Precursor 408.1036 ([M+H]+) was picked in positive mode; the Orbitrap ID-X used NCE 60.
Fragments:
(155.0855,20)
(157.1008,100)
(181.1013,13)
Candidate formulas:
C17H16F2N5O3P (+1.1 ppm), C20H22ClNO4S (+1.3 ppm), C12H17F4N3O8 (+2.8 ppm), C10H23ClFN7O3S2 (-3.2 ppm), C20H15FN5O2P (+3.9 ppm); 97 CHNOPSFCl formulas within 5 ppm
Which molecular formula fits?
C20H22ClNO4S
Top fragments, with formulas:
181.1013 C14H13+; 157.1008 C12H13+; 155.0855 C12H11+
Rings/DBs:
10
Key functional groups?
carboxylic acid; sulfonamide; benzene ring; aryl chloride
Best-matching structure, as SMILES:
Cc1ccc2c(c1CCC(=O)O)CCC(NS(=O)(=O)c1ccc(Cl)cc1)C2
Compound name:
terutroban
